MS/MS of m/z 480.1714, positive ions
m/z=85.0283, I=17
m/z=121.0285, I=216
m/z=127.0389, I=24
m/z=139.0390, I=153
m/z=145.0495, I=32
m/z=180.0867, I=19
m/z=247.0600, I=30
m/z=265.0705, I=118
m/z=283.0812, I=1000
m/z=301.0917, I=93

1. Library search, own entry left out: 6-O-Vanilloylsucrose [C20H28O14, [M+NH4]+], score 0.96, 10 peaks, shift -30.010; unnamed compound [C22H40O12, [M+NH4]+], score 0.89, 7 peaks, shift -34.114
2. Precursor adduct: [M+NH4]+
3. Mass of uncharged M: 462.1373
4. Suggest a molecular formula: C19H26O13
5. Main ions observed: 301.0917 C13H17O8+, 283.0812 C13H15O7+, 265.0705 C13H13O6+, 145.0495 C6H9O4+, 139.0390 C7H7O3+, 121.0285 C7H5O2+
6. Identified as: beta-D-Fructofuranosyl 6-O-(4-hydroxybenzoyl)-alpha-D-glucopyranoside
7. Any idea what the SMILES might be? C1(O)C(OC2(CO)OC(CO)C(O)C2O)OC(COC(=O)c2ccc(O)cc2)C(O)C1O
8. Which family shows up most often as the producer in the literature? Bignoniaceae
9. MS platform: Orbitrap ID-X
10. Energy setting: NCE 20
